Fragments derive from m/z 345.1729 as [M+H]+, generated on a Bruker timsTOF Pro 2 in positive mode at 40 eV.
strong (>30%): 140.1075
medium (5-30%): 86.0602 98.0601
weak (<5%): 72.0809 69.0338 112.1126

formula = C18H21FN4O2
smiles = CC(C)C(C(=O)Nc1ccc(-n2cccn2)c(F)c1)N1CCCC1=O
